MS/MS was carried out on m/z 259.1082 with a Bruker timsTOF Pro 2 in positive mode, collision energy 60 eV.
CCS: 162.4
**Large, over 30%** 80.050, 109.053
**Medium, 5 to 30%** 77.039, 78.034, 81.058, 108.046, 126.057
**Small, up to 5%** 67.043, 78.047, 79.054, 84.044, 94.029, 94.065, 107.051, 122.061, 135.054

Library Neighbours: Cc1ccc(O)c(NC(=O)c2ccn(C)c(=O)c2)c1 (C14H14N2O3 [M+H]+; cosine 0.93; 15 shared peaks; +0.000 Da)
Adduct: [M+H]+
Formula: C14H14N2O3
Fragments: 109.053 C6H7NO+; 108.046 C6H6NO+; 80.050 C5H6N+; 78.034 C5H4N+; 77.039 C6H5+
Smiles: c1(O)c(C)cccc1NC(=O)c1ccn(C)c(=O)c1
